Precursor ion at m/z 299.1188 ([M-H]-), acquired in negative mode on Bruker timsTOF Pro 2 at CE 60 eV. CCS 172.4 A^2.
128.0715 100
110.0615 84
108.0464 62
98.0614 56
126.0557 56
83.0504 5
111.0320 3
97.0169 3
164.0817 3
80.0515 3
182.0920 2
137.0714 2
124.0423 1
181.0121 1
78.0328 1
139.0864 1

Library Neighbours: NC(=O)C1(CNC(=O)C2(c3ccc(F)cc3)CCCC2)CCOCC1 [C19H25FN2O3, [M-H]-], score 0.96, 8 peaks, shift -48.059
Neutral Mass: 300.1256
Candidate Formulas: C12H20N4O3S (+1.5 ppm), C10H25N2O4PS (-4.0 ppm), C7H21ClN8OS (+4.4 ppm), C12H17FN4O4 (+9.0 ppm), C15H22FO3P (-9.9 ppm); 37 CHNOPSFCl formulas within 10 ppm
Formula: C12H20N4O3S
Fragments: 128.0715 C6H10NO2-; 126.0557 C6H8NO2-; 110.0615 C6H8NO-; 108.0464 C6H6NO-; 98.0614 C5H8NO-
Groups: amide; methoxy
Smiles: COC(C)c1nsc(NCC2(C(N)=O)CCOCC2)n1
